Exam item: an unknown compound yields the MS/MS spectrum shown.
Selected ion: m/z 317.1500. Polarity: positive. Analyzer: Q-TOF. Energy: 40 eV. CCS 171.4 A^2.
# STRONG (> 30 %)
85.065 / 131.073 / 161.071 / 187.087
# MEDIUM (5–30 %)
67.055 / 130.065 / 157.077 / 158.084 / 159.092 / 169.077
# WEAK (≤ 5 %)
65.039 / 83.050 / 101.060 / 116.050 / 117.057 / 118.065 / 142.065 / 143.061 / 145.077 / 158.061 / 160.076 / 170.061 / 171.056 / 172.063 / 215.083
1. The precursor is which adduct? [M+H]+
2. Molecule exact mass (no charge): 316.1423
3. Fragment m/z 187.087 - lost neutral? C6H10O3
4. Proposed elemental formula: C17H20N2O4
5. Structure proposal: CC(OCC1CCCO1)C(=O)Nc1ccccc1-c1ncco1
